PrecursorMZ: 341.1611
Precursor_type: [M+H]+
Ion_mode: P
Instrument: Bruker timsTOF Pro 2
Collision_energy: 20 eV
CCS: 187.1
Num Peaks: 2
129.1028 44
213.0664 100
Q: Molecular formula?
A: C18H20N4O3
Q: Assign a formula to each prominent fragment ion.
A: 213.0664 C12H9N2O2+, 129.1028 C6H13N2O+
Q: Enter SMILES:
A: O=C(NCC(=O)N1CCCC1)Nc1ccnc(Oc2ccccc2)c1
